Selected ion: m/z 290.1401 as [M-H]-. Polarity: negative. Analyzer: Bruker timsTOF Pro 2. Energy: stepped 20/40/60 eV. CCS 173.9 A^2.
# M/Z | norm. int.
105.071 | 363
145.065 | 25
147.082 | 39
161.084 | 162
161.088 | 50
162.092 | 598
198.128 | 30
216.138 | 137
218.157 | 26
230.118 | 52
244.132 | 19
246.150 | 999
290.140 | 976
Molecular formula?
C16H21NO4
Structure, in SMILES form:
Cc1cccc(C(=O)N(CC(=O)O)C2CCOCC2)c1C
